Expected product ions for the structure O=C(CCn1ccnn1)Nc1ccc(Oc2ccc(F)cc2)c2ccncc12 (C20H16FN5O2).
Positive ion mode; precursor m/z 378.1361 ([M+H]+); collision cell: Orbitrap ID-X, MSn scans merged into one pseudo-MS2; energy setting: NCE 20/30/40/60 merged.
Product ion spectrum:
strong (>30%): 168.0682 198.0714 253.0771 [C15H10FN2O+] 378.1359 [C20H17FN5O2+]
medium (5-30%): 75.0229 [C6H3+] 113.0396 [C6H6FO+] 115.0542 123.0353 156.0681 159.0553 [C9H7N2O+] 169.0761 [C11H9N2+] 170.0527 170.0839 198.0786 205.0762 [C14H9N2+] 225.0824 [C14H10FN2+] 267.0930 [C16H12FN2O+] 279.0930 [C17H12FN2O+] 281.0723 [C16H10FN2O2+] 309.1036 [C18H14FN2O2+]
